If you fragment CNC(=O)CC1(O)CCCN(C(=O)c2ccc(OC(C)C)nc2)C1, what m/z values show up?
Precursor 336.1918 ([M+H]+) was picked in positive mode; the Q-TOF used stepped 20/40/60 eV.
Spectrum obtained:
mz         Height     label
66.034     3          C4H4N+
82.065     4          C5H8N+
94.029     20         C5H4NO+
96.081     41         C6H10N+
122.024    100        C6H4NO2+
124.076    5          C7H10NO+
126.092    6          C7H12NO+
137.108    3          C8H13N2+
138.092    5          C8H12NO+
155.118    73         C8H15N2O+
164.071    9          C9H10NO2+
173.129    12         C8H17N2O2+
276.135    18         C14H18N3O3+
294.145    19         C14H20N3O4+
318.181    6          C17H24N3O3+
336.192    25         C17H26N3O4+
CCS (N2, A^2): 185.4
